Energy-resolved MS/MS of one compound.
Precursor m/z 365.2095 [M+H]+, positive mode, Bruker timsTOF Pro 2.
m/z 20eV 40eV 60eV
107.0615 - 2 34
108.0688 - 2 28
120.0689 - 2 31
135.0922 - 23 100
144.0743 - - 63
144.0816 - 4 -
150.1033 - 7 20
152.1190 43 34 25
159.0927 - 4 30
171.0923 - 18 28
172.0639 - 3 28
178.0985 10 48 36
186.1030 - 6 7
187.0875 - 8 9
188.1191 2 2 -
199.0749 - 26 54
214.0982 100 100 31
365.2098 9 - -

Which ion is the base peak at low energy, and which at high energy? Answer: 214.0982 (C12H12N3O+) and 135.0922 (C8H11N2+), respectively.
FRAGMENTS	214.0982 C12H12N3O+; 178.0985 C9H12N3O+; 171.0923 C11H11N2+; 159.0927 C10H11N2+; 152.1190 C8H14N3+; 150.1033 C8H12N3+; 135.0922 C8H11N2+; 120.0689 C7H8N2+
FORMULA	C20H24N6O
SMILES	c1cc(-n2cc(NC(=O)N3CCC(c4ncc[nH]4)CC3)cn2)c(C)cc1C
